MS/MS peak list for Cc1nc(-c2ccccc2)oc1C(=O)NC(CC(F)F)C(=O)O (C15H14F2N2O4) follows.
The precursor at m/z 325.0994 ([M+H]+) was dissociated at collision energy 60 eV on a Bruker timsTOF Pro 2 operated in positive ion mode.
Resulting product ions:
-----
{77.0388, 440}
{89.0387, 49}
{91.0544, 204}
{103.0543, 151}
{104.0497, 999}
{105.0339, 614}
{130.0654, 146}
{158.0615, 38}
{159.0663, 22}
{160.0754, 76}
{186.0562, 51}
-----
Ion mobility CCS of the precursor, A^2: 174.6
